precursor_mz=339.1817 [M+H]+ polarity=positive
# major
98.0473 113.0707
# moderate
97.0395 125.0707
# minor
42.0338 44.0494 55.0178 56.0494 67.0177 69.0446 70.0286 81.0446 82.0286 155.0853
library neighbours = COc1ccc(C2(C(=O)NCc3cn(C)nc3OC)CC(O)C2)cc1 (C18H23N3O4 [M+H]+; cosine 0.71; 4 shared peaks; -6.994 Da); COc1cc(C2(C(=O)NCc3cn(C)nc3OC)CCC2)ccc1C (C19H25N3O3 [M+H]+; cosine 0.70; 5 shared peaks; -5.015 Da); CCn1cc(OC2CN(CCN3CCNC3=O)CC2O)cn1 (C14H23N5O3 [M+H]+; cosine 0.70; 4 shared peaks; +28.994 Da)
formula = C19H22N4O2
precursor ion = C19H23N4O2+
fragments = 155.0853 C12H11+, 125.0707 C6H9N2O+, 113.0707 C5H9N2O+, 98.0473 C4H6N2O+, 97.0395 C4H5N2O+
smiles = c1ccc2cccc(C(C)NC(=O)NCc3cn(C)nc3OC)c2c1
instrument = Orbitrap ID-X, MSn scans merged into one pseudo-MS2
collision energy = NCE 15/20/40/60 merged
